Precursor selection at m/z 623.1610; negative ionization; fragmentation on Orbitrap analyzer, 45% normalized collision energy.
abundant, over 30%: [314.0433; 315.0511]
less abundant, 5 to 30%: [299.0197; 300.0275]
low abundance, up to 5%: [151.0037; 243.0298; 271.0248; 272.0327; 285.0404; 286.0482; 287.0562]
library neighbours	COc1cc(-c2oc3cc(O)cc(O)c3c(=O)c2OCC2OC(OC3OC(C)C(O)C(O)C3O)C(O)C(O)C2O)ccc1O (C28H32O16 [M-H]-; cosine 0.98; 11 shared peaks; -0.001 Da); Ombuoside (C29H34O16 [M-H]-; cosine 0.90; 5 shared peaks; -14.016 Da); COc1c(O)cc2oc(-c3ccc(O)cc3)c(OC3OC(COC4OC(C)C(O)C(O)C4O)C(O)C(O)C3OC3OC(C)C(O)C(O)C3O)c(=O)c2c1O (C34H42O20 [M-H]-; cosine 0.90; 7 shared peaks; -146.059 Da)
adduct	[M-H]-
formula	C28H32O16
fragments	315.0511 C16H11O7-; 314.0433 C16H10O7-; 300.0275 C15H8O7-; 299.0197 C15H7O7-; 271.0248 C14H7O6-
diagnostic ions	151.0037 = flavonoid A-ring RDA ion (1,3A-)
np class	Shikimates and Phenylpropanoids > Flavonoids
smiles	COc1cc(-c2oc3cc(O)cc(O)c3c(=O)c2OC2OC(COC3OC(C)C(O)C(O)C3O)C(O)C(O)C2O)ccc1O
reported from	Calendula officinalis, Ginkgo biloba, Artemisia capillaris and others
